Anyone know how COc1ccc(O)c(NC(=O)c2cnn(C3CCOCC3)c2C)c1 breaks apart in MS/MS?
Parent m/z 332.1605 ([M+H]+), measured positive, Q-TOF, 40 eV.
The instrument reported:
intense: 109.0403 [C5H5N2O+]. moderate: 123.0469; 193.0981 [C10H13N2O2+]. faint: 67.0552 [C5H7+]; 83.0613 [C4H7N2+]; 85.0657 [C5H9O+]; 138.0553 [C7H8NO2+]; 140.0714 [C7H10NO2+]; 152.0716 [C8H10NO2+]; 163.0876 [C9H11N2O+]; 190.0507; 248.1036 [C12H14N3O3+].
